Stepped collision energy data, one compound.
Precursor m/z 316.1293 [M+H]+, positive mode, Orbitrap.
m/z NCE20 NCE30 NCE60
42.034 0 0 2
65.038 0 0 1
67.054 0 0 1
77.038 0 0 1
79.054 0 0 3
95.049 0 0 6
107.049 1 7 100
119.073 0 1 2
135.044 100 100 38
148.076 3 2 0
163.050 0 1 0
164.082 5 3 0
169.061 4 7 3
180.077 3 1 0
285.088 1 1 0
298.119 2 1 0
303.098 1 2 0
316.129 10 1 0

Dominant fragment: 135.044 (C8H7O2+) at low energy, 107.049 (C7H7O+) at high energy.
1. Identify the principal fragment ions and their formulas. 135.044 C8H7O2+, 107.049 C7H7O+
2. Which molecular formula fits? C16H17N3O4
3. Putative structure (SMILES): Cc1n[nH]c(=O)c(C(=O)N(C)Cc2ccc(C(=O)O)cc2)c1C
